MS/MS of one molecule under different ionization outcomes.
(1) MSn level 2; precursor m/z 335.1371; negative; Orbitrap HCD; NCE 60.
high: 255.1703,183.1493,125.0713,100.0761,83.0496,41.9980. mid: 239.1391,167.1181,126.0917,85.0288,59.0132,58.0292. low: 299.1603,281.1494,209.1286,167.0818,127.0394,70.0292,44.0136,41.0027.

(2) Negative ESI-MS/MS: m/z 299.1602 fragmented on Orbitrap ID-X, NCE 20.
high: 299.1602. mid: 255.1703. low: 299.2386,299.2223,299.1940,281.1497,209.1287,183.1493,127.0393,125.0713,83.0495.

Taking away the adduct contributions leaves 300.1677 from 335.1371 as [M+Cl]-; 300.1675 from 299.1602 as [M-H]-.
- Molecular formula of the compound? C14H24N2O5
- Key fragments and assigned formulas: from the [M-H]- precursor, 281.1497 C14H21N2O4-, 255.1703 C13H23N2O3-
- Write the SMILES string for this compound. CCOC(=O)N1CCC(NC(=O)CC(C)CC(=O)O)CC1
